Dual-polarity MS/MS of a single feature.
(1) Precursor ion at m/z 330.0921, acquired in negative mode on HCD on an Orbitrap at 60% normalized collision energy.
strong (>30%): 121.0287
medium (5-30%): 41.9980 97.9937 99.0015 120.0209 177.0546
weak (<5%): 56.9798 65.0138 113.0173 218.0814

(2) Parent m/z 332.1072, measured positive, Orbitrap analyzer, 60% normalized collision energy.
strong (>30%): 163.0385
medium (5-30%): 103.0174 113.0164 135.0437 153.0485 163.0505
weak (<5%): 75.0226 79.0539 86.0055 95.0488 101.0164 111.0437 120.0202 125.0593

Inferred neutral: 331.0994 from 330.0921 as [M-H]-; 331.0999 from 332.1072 as [M+H]+
Give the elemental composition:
C16H17N3O3S
Main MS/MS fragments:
from the [M+H]+ precursor, 163.0385 C9H7O3+, 153.0485 C7H9N2S+, 135.0437 C8H7O2+, 113.0164 C4H5N2S+, 103.0174 C7H3O+
Enter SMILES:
COC(=O)c1ccc(C(=O)NC2CCN(c3nccs3)C2)cc1
